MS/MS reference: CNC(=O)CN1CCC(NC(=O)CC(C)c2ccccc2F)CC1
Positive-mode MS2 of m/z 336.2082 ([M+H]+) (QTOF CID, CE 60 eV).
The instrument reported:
70.066:24[C4H8N+] 77.039:15[C6H5+] 84.081:8[C5H10N+] 96.081:31[C6H10N+] 101.071:3[C4H9N2O+] 102.048:2 103.055:73[C8H7+] 109.045:20[C7H6F+] 123.061:100[C8H8F+] 124.076:2
Collision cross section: 177.9
